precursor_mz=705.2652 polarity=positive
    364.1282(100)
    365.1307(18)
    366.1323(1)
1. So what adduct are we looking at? [2M+Na]+
2. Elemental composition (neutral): C18H19N3O4
3. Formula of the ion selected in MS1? C36H38N6NaO8+
4. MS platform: Bruker timsTOF Pro 2
5. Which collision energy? 60 eV
6. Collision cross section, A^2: 262.5
